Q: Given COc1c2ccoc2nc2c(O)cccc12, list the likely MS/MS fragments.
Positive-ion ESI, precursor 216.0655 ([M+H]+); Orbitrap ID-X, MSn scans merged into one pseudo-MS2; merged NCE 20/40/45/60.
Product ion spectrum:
201.0423 100 C11H7NO3+
216.0659 64 C12H10NO3+
145.0523 58
117.0574 30
144.0445 27
89.0386 15
90.0464 14
127.0417 5
65.0386 4
116.0495 4
177.0423 3
